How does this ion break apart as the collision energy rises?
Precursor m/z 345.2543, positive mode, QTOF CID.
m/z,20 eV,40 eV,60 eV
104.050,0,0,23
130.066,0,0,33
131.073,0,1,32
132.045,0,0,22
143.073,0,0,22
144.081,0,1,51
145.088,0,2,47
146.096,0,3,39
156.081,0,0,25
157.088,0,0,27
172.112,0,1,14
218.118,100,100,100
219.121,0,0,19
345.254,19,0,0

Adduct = [M+H]+
Fragments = 218.118 C13H16NO2+, 172.112 C12H14N+, 157.088 C11H11N+, 156.081 C11H10N+, 146.096 C10H12N+, 145.088 C10H11N+, 144.081 C10H10N+, 143.073 C10H9N+
Formula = C21H32N2O2
Smiles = CC(C)CCN(C(=O)c1ccc(N2CCC(C(C)O)C2)cc1)C1CC1
Name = N-cyclopropyl-4-[3-(1-hydroxyethyl)pyrrolidin-1-yl]-N-(3-methylbutyl)benzamide
